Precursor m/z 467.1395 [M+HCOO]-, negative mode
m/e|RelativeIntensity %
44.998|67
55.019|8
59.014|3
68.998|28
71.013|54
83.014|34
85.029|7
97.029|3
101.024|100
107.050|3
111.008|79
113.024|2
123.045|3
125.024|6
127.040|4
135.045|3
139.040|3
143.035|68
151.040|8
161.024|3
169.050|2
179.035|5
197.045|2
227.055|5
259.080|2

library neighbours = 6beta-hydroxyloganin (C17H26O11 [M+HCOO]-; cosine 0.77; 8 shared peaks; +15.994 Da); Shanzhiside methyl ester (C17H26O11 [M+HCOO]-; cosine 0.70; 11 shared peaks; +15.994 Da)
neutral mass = 422.1424
formula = C17H26O12
fragments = 143.035 C6H7O4-; 111.008 C5H3O3-; 101.024 C4H5O3-; 71.013 C3H3O2-; 44.998 CHO2-
class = Lipids and lipid-like molecules > Prenol lipids > Terpene glycosides
np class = Terpenoids; Monoterpenoids; Iridoids monoterpenoids
groups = ester, alcohol, methoxy, glycoside
smiles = COC(=O)C1=COC(OC2OC(CO)C(O)C(O)C2O)C2C(CO)C(O)C(O)C12
instrument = Orbitrap ID-X
collision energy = NCE 60%
